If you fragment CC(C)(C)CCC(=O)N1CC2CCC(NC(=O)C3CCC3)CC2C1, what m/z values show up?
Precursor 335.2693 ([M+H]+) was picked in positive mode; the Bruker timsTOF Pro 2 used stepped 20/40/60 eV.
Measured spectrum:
335.2699 (100, C20H35N2O2+), 253.2281 (39, C15H29N2O+), 236.2012 (15, C15H26NO+), 223.1811 (27, C13H23N2O+), 141.1390 (18, C8H17N2+), 124.1124 (51, C8H14N+), 113.0960 (2, C7H13O+), 107.0856 (2, C8H11+), 100.0759 (7, C5H10NO+), 95.0855 (14, C7H11+)
